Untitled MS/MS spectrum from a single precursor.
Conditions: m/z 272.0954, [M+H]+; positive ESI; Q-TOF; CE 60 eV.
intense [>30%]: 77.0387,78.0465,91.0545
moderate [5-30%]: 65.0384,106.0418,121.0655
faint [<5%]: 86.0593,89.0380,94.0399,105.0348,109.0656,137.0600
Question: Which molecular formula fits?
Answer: C12H17NO4S
Question: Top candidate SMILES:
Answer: COc1cc(C)ccc1S(=O)(=O)N1CCOCC1
